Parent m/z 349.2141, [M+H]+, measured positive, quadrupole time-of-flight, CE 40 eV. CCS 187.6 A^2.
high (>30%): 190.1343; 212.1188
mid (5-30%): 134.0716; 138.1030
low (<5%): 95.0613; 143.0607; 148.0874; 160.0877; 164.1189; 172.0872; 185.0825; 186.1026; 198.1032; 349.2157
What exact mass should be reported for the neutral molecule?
348.2062
Give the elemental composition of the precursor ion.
C20H25N6+
Which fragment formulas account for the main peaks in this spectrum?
212.1188 C13H14N3+, 190.1343 C11H16N3+, 172.0872 C10H10N3+, 138.1030 C7H12N3+, 134.0716 C7H8N3+
Formula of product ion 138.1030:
C7H12N3+
Which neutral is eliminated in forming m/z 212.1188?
C7H11N3
What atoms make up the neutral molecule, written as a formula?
C20H24N6
Unsaturation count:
12
Present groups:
aniline nitrogen, benzene ring, pyrrolidine, pyrimidine
Canonical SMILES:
C1CC(c2nnc3n2CCCCC3)N(c2ncnc3ccc(C)cc23)C1
